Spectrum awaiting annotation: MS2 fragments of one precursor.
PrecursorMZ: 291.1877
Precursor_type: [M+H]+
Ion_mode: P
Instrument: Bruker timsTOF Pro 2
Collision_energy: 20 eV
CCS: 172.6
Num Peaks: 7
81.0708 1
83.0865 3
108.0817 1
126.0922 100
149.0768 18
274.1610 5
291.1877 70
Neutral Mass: 290.1794
Precursor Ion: C17H24FN2O+
Fragments: 274.1610 C17H21FNO+, 149.0768 C10H10F+, 126.0922 C7H12NO+, 83.0865 C6H11+
Neutral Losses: H3N (ammonia) to 274.1610
Formula: C17H23FN2O
Rdbe: 7
Groups: amide; secondary amine; benzene ring; aryl fluoride
Smiles: NC(=O)C1CCCC(NC2CC(c3ccc(F)cc3)C2)C1
Name: 3-{[3-(4-fluorophenyl)cyclobutyl]amino}cyclohexane-1-carboxamide
